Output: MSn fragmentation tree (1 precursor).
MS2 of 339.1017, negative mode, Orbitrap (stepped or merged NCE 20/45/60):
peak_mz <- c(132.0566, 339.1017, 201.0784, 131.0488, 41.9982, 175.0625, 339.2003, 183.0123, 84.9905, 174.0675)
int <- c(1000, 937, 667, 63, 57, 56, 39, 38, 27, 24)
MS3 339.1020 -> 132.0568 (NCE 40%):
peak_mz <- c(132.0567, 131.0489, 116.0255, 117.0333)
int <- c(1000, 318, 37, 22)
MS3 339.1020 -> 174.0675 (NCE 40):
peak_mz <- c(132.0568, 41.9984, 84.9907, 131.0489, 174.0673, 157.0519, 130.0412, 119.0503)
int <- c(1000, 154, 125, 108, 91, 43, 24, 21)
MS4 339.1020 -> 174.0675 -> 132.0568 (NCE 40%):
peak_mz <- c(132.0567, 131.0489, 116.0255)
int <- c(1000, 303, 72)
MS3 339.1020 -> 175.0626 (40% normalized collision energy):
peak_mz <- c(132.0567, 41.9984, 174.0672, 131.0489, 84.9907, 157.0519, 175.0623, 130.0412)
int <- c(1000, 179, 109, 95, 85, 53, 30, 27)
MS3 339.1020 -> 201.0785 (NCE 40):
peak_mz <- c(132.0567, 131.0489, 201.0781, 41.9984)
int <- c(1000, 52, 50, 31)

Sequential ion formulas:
C18H16ClN4O- -(C11H10ClNO)-> C7H6N3-
C18H16ClN4O- -(C9H8ClN)-> C9H8N3O- -(C2H2O)-> C7H6N3-
C18H16ClN4O- -(C10H9Cl)-> C8H7N4O-
C18H16ClN4O- -(C8H7Cl)-> C10H9N4O-
{"adduct": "[M-H]-", "formula": "C18H17ClN4O", "smiles": "Cc1nc2nccc(C(=O)NC3CC(c4ccc(Cl)cc4)C3)c2[nH]1"}
